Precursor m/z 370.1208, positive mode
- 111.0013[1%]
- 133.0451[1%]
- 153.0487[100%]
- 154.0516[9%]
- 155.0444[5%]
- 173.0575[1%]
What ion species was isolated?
[M+H]+
Mass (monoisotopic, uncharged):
369.1123
Possible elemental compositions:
C16H23ClF3NOS (-1.6 ppm), C18H21ClFNO4 (-2.1 ppm), C11H17F6N3O4 (+3.2 ppm), C17H18F3N3OS (+3.4 ppm), C9H22F3N5O3S2 (+5.2 ppm); 109 CHNOPSFCl formulas within 10 ppm
Proposed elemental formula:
C17H18F3N3OS
Annotated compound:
1-(1,3-thiazol-2-yl)-N-{1-[2-(trifluoromethyl)phenyl]ethyl}pyrrolidine-2-carboxamide
Give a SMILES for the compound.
CC(NC(=O)C1CCCN1c1nccs1)c1ccccc1C(F)(F)F
MS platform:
Bruker timsTOF Pro 2
Which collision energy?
40 eV
Collision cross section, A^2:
180.4
